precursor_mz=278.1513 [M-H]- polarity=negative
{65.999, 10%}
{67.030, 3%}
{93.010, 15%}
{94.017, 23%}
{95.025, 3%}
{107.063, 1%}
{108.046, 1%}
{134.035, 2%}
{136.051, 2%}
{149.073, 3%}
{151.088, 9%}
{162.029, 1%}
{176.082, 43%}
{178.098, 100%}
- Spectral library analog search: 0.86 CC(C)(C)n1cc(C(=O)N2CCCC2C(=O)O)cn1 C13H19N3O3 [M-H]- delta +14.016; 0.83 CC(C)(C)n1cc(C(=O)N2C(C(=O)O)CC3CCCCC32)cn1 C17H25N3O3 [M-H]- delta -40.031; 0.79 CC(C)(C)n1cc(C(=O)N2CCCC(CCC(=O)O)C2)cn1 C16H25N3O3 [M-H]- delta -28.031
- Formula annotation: C14H21N3O3
- What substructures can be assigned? carboxylic acid; amide; piperidine; pyrazole
- Can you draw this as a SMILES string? c1c(C(=O)N2CCCCC2C(=O)O)cnn1C(C)(C)C
- MS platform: Bruker timsTOF Pro 2
- Energy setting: 60 eV
- CCS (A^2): 171.6
